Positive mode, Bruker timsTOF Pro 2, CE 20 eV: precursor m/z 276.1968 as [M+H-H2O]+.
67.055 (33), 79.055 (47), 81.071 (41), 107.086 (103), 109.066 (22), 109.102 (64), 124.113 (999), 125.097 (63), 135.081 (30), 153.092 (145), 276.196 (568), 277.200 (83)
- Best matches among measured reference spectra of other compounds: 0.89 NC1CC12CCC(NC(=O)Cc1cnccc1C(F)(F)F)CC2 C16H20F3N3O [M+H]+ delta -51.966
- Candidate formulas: C17H27NO3 (+3.4 ppm), C15H24FN5 (-5.1 ppm), C11H28N5O2P (+6.9 ppm), C14H31NO3S (-8.1 ppm), C10H24FN7O2 (+8.7 ppm); 10 CHNOPSFCl formulas within 10 ppm
- What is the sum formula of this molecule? C17H27NO3
- Parent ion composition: C17H26NO2+
- Identify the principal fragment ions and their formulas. 153.092 C9H13O2+; 125.097 C8H13O+; 124.113 C8H14N+; 109.102 C8H13+; 107.086 C8H11+; 81.071 C6H9+; 79.055 C6H7+; 67.055 C5H7+
- Structure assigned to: N-(2,2-dicyclopropyl-2-hydroxyethyl)-5-oxaspiro[3.5]nonane-8-carboxamide
- Structure, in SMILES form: O=C(NCC(O)(C1CC1)C1CC1)C1CCOC2(CCC2)C1
